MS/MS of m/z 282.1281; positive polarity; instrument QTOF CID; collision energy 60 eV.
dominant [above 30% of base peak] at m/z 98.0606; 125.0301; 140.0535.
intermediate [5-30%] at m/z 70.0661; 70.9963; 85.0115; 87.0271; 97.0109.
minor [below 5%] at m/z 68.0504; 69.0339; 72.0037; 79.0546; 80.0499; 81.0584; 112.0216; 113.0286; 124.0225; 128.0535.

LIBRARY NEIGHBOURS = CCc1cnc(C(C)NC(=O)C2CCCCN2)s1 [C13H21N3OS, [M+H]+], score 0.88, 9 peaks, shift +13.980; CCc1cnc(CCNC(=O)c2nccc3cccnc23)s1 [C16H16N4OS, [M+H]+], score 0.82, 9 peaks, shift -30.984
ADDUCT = [M+H]+
FORMULA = C13H19N3O2S
SMILES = s1c(CC)cnc1CCNC(=O)C1CCC(=O)N1C
